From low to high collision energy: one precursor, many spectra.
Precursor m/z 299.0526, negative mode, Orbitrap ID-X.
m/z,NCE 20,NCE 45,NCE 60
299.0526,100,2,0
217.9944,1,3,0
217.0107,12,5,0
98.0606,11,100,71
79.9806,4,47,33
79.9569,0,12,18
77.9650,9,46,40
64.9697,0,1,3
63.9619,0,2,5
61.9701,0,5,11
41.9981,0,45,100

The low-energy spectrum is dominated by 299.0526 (C12H15N2O3S2-), the high-energy spectrum by 41.9981 (CNO-).
Question: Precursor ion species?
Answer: [M-H]-
Question: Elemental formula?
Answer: C12H16N2O3S2
Question: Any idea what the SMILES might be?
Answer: O=C(CC1CC1)NS(=O)(=O)N1CCc2sccc2C1
